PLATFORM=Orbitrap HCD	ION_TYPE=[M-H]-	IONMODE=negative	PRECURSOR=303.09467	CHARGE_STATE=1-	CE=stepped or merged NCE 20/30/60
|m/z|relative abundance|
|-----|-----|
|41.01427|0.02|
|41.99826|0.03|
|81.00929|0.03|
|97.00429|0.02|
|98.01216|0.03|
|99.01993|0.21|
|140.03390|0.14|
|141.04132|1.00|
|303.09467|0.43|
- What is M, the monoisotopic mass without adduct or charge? 304.1019
- MolecularFormula: C10H16N4O7
- Calculated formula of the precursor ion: C10H15N4O7-
- Present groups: alcohol; glycoside; pyrimidine
- Compound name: Vicine
- SMILES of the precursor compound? Nc1nc(=O)c(OC2OC(CO)C(O)C(O)C2O)c(N)[nH]1
- Typical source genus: Vicia
